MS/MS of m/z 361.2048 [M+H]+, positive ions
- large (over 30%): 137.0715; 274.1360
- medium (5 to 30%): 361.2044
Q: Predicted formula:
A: C19H25FN4O2
Q: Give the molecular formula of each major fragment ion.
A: 274.1360 C15H17FN3O+, 137.0715 C7H9N2O+
Q: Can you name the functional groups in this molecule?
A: amide, tertiary amine, benzene ring, morpholine, pyrazole, aryl fluoride
Q: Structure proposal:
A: CCc1cc(C(=O)NCC(c2cccc(F)c2)N2CCOCC2)nn1C
Q: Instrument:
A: Bruker timsTOF Pro 2
Q: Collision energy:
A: 20 eV
